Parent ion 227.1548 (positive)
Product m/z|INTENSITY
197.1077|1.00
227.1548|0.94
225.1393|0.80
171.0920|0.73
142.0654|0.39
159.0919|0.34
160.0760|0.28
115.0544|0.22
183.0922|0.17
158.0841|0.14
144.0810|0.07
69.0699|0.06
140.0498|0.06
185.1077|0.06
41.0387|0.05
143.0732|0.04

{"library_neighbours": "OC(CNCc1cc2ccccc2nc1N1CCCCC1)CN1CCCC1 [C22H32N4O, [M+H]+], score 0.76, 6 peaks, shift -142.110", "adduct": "[M+H]+", "candidate_formulas": "C15H18N2 (+2.3 ppm), C12H19FN2O (-2.7 ppm), C5H16F2N8 (+4.1 ppm)", "formula": "C15H18N2", "precursor_ion": "C15H19N2+", "smiles": "Cc1cc(N2CCCCC2)nc2ccccc12", "instrument": "Orbitrap ID-X", "collision_energy": "NCE 60%"}
